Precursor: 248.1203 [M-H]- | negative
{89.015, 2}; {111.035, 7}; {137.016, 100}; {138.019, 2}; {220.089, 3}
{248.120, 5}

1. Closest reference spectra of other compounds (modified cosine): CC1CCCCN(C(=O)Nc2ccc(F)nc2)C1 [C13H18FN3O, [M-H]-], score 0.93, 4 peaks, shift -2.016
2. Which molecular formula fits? C13H16FN3O
3. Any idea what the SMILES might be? O=C(Nc1ccc(F)nc1)N1CCC2(CCC2)C1
4. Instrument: Bruker timsTOF Pro 2
5. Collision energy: 40 eV
6. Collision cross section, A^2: 170.0
